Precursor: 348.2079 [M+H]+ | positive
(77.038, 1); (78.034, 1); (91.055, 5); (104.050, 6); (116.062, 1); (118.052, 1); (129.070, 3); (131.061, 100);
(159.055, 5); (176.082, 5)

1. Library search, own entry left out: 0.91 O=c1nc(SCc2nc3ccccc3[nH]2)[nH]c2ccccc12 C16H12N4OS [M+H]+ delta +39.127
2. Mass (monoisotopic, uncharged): 347.1998
3. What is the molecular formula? C22H25N3O
4. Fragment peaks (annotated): 176.082 C9H10N3O+, 131.061 C8H7N2+, 91.055 C7H7+
5. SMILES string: c1ccc2c(CC(=O)NC3CCCc4ccc(C(C)C)cc43)c[nH]c2n1
6. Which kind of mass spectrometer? Bruker timsTOF Pro 2
7. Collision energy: 60 eV
8. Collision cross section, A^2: 197.0
